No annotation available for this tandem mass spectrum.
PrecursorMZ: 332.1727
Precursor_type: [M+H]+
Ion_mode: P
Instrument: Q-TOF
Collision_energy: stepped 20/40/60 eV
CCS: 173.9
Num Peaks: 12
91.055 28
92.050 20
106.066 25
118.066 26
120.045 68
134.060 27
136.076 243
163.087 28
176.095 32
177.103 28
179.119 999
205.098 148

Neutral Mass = 331.1644
Precursor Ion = C16H22N5O3+
Fragments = 205.098 C11H13N2O2+, 179.119 C10H15N2O+, 136.076 C8H10NO+, 120.045 C7H6NO+
Formula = C16H21N5O3
Rdbe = 9
Groups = phenol; aniline nitrogen; urea; benzene ring; piperazine
Smiles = Cc1noc(CCNC(=O)N2CCN(c3ccccc3O)CC2)n1
